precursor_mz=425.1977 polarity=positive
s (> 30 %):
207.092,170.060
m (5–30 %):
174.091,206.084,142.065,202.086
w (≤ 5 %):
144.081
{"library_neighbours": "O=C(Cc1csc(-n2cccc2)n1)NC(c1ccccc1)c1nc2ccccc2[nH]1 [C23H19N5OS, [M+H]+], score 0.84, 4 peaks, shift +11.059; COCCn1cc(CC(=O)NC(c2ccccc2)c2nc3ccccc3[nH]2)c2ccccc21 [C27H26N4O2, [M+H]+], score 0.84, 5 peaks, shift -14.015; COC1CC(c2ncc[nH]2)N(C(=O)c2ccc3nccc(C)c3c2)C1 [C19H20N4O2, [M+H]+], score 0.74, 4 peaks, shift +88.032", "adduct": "[M+H]+", "candidate_formulas": "C15H29FN6O5S (0.0 ppm), C26H24N4O2 (+1.2 ppm), C25H28O6 (+4.3 ppm); 70 CHNOPSFCl formulas within 5 ppm", "formula": "C26H24N4O2", "smiles": "COCCn1c(C(=O)NC(c2ccccc2)c2nc3ccccc3[nH]2)cc2ccccc21", "name": "N-[1H-benzimidazol-2-yl(phenyl)methyl]-1-(2-methoxyethyl)-1H-indole-2-carboxamide", "instrument": "Orbitrap ID-X", "collision_energy": "60% (normalized)"}
